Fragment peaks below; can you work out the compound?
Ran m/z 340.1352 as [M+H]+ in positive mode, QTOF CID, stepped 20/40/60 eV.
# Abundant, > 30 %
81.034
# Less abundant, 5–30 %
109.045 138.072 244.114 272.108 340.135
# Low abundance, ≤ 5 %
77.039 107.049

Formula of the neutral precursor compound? C20H18FNO3
Candidate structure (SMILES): O=C(COc1ccccc1)N(Cc1ccco1)Cc1ccccc1F
